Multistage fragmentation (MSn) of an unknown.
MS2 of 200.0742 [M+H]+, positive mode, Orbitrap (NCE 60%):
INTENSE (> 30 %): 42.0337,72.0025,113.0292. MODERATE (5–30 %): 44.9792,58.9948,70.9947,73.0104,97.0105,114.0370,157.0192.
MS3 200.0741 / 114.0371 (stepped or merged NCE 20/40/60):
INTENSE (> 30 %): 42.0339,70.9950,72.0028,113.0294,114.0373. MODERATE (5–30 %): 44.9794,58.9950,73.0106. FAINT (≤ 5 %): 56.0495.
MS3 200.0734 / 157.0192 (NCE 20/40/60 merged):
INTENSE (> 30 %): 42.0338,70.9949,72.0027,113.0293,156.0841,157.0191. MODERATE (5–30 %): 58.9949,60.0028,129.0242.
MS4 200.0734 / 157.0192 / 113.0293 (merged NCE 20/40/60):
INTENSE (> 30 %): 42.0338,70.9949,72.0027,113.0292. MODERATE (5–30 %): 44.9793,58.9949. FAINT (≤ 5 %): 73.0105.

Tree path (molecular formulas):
C9H14NO2S+, minus C4H6O2 gives C5H8NS+
C9H14NO2S+, minus C3H7 gives C6H7NO2S+, minus CO2 gives C5H7NS+
Q: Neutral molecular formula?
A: C9H13NO2S
Q: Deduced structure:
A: Cc1nc(CC(C)C)c(C(=O)O)s1
